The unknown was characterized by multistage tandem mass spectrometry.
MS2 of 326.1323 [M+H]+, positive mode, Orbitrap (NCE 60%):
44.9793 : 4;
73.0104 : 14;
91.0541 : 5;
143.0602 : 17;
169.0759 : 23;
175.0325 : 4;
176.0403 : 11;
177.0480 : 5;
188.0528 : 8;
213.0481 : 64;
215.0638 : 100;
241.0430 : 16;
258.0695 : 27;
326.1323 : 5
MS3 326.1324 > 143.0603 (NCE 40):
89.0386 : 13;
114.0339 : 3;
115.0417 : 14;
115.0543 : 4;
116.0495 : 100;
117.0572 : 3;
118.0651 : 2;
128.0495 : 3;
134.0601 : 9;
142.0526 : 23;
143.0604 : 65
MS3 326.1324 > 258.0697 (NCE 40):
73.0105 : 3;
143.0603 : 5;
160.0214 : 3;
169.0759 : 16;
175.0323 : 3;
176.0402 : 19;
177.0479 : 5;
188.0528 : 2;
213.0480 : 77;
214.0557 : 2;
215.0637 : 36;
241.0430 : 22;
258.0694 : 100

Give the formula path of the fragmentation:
C18H20N3OS+ -(C5H8)-> C13H12N3OS+
- Which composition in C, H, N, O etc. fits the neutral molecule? C18H19N3OS
- Give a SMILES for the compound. Cc1c(C(=O)NC2CCCC2)sc2nc(-c3ccccc3)cn12
